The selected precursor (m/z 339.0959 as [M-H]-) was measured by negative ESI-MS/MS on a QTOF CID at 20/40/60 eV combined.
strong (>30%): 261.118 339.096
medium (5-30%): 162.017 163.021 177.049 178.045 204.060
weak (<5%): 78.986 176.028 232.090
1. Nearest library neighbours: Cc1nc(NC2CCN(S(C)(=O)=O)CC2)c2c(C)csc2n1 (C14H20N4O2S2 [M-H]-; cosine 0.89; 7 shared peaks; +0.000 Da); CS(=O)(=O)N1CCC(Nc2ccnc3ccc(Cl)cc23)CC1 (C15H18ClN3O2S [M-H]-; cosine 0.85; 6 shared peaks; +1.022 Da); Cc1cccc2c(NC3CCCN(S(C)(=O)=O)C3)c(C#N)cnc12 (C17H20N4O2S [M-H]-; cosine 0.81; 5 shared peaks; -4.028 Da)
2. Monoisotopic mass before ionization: 340.1028
3. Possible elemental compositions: C14H20N4O2S2 (+1.2 ppm), C13H25ClN2O2S2 (-4.2 ppm), C17H22FO2PS (-8.9 ppm); 88 CHNOPSFCl formulas within 10 ppm
4. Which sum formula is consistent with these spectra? C14H20N4O2S2
5. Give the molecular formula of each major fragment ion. 261.118 C13H17N4S-; 204.060 C10H10N3S-; 178.045 C8H8N3S-; 177.049 C9H9N2S-; 78.986 CH3O2S-
6. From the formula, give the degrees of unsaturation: 7
7. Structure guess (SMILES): CCc1cc2c(NC3CCN(S(C)(=O)=O)CC3)ncnc2s1
